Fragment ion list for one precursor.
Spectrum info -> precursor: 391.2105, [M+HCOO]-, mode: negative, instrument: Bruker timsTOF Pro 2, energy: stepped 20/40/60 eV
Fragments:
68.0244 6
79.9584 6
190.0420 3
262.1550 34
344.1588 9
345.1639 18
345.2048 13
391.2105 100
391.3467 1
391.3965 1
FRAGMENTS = 345.2048 C17H25N6O2-; 262.1550 C14H20N3O2-; 68.0244 C2H2N3-
FORMULA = C17H26N6O2
SMILES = Cc1c(C(=O)N2CCCC(O)(Cn3ccnn3)C2)cnn1CC(C)C
